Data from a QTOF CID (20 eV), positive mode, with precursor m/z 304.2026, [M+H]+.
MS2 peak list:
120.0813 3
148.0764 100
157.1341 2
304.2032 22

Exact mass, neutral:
303.1947
Formulas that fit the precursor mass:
C14H26FN3O3 (-1.6 ppm), C17H25N3O2 (+2.1 ppm), C16H30ClNO2 (-3.9 ppm); 10 CHNOPSFCl formulas within 10 ppm
Candidate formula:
C17H25N3O2
Name:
3-{1-[4-(pyridin-2-yl)butanoyl]piperidin-3-yl}propanamide
Canonical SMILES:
NC(=O)CCC1CCCN(C(=O)CCCc2ccccn2)C1
